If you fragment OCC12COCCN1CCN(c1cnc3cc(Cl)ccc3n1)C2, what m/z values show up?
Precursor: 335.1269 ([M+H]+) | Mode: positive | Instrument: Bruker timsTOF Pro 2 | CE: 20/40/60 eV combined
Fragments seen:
above 30% of base peak	206.049, 317.117, 335.128
5-30%	100.076, 112.076, 138.092, 163.007, 179.037, 204.033, 230.049, 246.077
below 5%	135.996, 192.033, 218.048, 220.065, 256.064
